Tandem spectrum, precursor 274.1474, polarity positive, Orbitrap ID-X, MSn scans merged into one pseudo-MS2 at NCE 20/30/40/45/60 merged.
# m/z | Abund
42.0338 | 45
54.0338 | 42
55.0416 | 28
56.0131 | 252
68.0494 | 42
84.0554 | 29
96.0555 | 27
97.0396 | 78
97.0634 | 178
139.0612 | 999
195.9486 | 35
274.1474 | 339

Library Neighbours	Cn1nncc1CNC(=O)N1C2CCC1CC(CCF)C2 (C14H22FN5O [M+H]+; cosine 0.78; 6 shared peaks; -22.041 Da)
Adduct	[M+H]+
Neutral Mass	273.1401
Formula	C11H17F2N5O
Smiles	FC1(F)CCC(NC(=O)NCc2cnnn2C)CC1
